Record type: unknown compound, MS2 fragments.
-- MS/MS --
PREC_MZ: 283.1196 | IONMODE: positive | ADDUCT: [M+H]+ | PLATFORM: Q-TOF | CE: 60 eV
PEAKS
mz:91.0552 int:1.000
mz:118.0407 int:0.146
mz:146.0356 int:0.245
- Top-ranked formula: C15H14N4O2
- Name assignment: N-[(2-methoxyphenyl)methyl]pyrazolo[1,5-a]pyrimidine-3-carboxamide
- Translate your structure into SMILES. COc1ccccc1CNC(=O)c1cnn2cccnc12
